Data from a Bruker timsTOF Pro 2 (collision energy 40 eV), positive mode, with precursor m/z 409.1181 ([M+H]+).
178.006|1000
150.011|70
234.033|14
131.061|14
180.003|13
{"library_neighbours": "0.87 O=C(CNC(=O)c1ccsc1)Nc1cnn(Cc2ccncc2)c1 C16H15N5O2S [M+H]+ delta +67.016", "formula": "C20H17ClN6O2", "smiles": "c1(C(=O)NCc2nnnn2-c2ccccc2)c(-c2ccccc2Cl)noc1CC"}
